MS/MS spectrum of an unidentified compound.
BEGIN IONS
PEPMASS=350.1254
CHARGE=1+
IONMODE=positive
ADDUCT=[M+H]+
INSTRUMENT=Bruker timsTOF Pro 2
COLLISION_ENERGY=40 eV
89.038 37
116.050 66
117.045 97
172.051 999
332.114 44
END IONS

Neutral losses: H2O (water) to 332.114. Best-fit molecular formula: C18H15N5O3. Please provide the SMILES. CC1Oc2ccc(NC(=O)c3cnn(-c4ccccc4)n3)cc2NC1=O. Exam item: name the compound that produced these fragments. N-(2-methyl-3-oxo-3,4-dihydro-2H-1,4-benzoxazin-6-yl)-2-phenyl-2H-1,2,3-triazole-4-carboxamide.
